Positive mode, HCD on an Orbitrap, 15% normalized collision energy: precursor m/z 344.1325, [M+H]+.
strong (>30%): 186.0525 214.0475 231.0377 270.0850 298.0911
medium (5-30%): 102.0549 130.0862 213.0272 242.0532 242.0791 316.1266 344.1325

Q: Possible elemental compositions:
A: C14H16F3N5O2 (-1.1 ppm), C17H23F2NS2 (+3.6 ppm), C13H23F2NO5S (-3.7 ppm); 29 CHNOPSFCl formulas within 5 ppm
Q: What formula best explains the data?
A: C14H16F3N5O2
Q: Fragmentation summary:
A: 298.0911 C12H11F3N5O+; 130.0862 C6H12NO2+; 102.0549 C4H8NO2+
Q: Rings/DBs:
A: 8
Q: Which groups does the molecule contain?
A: amide; benzene ring; trifluoromethyl
Q: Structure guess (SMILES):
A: CCOCCCNC(=O)c1nnn(-c2ccc(C(F)(F)F)cc2)n1
